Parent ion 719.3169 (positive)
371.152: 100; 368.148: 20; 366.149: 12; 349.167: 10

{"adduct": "[2M+H]+", "formula": "C18H19F2N5O", "instrument": "Bruker timsTOF Pro 2", "collision_energy": "stepped 20/40/60 eV", "ccs": "264.6"}
